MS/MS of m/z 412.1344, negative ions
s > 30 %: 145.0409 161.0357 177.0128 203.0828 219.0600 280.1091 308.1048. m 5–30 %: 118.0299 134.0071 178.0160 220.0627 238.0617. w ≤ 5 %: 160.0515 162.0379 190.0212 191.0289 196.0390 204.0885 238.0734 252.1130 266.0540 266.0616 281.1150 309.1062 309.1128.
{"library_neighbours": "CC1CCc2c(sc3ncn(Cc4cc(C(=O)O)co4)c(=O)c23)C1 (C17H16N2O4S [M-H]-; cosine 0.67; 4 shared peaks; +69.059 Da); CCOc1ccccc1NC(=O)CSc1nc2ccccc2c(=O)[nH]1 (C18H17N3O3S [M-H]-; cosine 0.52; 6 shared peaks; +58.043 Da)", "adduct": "[M-H]-", "formula": "C21H23N3O4S", "fragments": "219.0600 C11H11N2OS-, 190.0212 C9H6N2OS-, 177.0128 C8H5N2OS-, 145.0409 C8H5N2O-, 118.0299 C7H4NO-", "smiles": "CCCn1c(SCC(=O)Nc2ccc(OC)c(OC)c2)nc2ccccc2c1=O", "instrument": "Bruker timsTOF Pro 2", "collision_energy": "60 eV", "ccs": "209.2"}
